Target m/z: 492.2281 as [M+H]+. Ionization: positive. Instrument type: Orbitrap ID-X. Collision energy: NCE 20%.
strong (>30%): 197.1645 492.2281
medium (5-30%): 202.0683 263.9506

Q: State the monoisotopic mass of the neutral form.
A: 491.2202
Q: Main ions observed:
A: 197.1645 C11H21N2O+
Q: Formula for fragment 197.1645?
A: C11H21N2O+
Q: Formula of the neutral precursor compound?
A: C23H33N5O5S
Q: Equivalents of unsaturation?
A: 10
Q: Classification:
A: Benzenesulfonamides
Q: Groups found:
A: amide, tertiary amine, sulfonamide, benzene ring, morpholine
Q: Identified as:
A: N-[3-(AZEPAN-1-YL)BUTYL]-5-[4-(MORPHOLINE-4-SULFONYL)PHENYL]-1,3,4-OXADIAZOLE-2-CARBOXAMIDE
Q: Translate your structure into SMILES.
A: CC(CCNC(=O)c1nnc(-c2ccc(S(=O)(=O)N3CCOCC3)cc2)o1)N1CCCCCC1
